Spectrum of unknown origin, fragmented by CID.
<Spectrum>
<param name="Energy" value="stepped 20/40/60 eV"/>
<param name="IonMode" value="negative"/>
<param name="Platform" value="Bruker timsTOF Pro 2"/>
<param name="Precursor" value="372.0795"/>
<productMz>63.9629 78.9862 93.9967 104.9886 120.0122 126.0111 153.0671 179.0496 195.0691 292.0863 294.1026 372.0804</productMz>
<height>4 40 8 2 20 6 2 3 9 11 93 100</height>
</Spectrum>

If [M-H]- is correct, the neutral compound is 372.0795 + 1.0073 = 373.0868 Da.
137 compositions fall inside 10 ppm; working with C15H20ClN3O4S (+1.3 ppm; RDBE 7).
Assign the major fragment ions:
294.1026 C14H17ClN3O2-, loss of CH2O2S
292.0863 C14H15ClN3O2-, loss of CH4O2S
195.0691 C10H12ClN2-, loss of C5H7NO4S
126.0111 C6H5ClN-, loss of C9H14N2O4S
120.0122 C3H6NO2S-, loss of C12H13ClN2O2
93.9967 CH4NO2S-, loss of C14H15ClN2O2
78.9862 CH3O2S-, loss of C14H16ClN3O2
63.9629 O2S-, loss of C15H19ClN3O2
Fragment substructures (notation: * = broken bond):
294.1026 *NC(C)C(=O)N(C)C1CCN(c2ccccc2Cl)C1=O
292.0863 *NC(C)C(=O)N(C)C1CCN(c2ccccc2Cl)C1=O
126.0111 *N(*)c1ccccc1Cl
120.0122 *C(C)NS(C)(=O)=O
The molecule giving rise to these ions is C1(N(C)C(=O)C(C)NS(C)(=O)=O)CCN(c2ccccc2Cl)C1=O (C15H20ClN3O4S).
